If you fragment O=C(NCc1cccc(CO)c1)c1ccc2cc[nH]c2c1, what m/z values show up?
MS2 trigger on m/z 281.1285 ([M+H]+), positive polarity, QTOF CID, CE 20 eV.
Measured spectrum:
79.055  49 "C6H7+", 121.066  111 "C8H9O+", 144.045  441 "C9H6NO+", 146.061  182 "C9H8NO+", 193.016  28, 205.089  118, 218.097  44, 220.113  1000, 234.092  66 "C16H12NO+", 235.091  48, 235.099  79, 263.122  473 "C17H15N2O+"
